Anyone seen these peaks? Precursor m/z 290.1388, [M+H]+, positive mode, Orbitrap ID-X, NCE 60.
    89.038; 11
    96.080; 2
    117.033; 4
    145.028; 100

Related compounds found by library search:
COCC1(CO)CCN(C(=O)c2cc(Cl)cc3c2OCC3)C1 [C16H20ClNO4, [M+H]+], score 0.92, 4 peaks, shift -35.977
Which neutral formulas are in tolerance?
C7H21FN5O4P (0.0 ppm), C16H19NO4 (+0.4 ppm), C17H15N5 (-4.2 ppm), C11H19F4NO3 (+4.9 ppm); 12 CHNOPSFCl formulas within 5 ppm
Which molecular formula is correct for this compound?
C16H19NO4
State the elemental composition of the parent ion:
C16H20NO4+
Structure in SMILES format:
COCC1(O)CCN(C(=O)c2coc3ccccc23)CC1
